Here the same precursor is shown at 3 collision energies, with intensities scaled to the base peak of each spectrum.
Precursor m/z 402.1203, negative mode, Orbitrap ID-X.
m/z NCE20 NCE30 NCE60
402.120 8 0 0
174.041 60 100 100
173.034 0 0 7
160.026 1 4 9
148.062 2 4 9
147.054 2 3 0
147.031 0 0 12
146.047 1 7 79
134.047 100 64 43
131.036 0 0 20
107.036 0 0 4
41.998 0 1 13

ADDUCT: [M-H]-
FORMULA: C21H17N5O4
SMILES: c1ccccc1C(OC(=O)Nc1ncnc2c1ncn2CC(=O)O)c1ccccc1
